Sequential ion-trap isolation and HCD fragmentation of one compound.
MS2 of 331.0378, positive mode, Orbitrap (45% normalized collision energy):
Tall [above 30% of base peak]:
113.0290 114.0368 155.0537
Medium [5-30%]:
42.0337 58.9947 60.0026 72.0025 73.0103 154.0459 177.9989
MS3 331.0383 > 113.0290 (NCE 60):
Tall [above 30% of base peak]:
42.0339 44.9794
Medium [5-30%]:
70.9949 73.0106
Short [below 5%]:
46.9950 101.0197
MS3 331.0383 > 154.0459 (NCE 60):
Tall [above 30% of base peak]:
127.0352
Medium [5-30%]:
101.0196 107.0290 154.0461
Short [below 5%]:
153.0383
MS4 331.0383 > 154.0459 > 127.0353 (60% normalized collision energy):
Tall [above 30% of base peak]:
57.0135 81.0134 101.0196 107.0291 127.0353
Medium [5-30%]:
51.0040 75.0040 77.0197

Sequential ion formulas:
C13H13F2N2O2S2+ -(C8H6F2NO2S)-> C5H7NS+
C13H13F2N2O2S2+ -(C5H7NO2S2)-> C8H6F2N+ -(CHN)-> C7H5F2+
Adduct: [M+H]+
Formula: C13H12F2N2O2S2
Smiles: Cc1nc(C)c(S(=O)(=O)N2CCc3c(F)cc(F)cc32)s1
